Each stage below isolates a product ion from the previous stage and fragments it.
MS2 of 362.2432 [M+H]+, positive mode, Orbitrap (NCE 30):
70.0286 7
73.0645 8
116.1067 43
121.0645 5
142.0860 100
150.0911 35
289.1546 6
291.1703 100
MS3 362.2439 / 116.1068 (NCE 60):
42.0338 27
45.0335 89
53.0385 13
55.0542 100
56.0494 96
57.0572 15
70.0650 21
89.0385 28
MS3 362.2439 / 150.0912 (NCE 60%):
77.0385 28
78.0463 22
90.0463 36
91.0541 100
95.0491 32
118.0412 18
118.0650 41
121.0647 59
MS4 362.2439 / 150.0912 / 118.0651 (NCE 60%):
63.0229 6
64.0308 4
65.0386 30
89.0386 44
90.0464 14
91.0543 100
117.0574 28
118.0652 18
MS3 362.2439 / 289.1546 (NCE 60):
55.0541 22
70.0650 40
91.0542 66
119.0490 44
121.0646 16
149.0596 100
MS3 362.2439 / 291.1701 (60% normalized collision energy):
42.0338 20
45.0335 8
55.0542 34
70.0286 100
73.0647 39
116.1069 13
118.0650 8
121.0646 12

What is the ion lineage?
C20H32N3O3+, minus C14H18N2O2 gives C6H14NO+
C20H32N3O3+, minus C11H20N2O2 gives C9H12NO+, minus CH4O gives C8H8N+
C20H32N3O3+, minus C4H11N gives C16H21N2O3+
C20H32N3O3+, minus C4H9N gives C16H23N2O3+
FORMULA	C20H31N3O3
SMILES	c1(C(CNC(=O)N2CCOC(C)(C)C2)N2CCCC2)ccc(OC)cc1
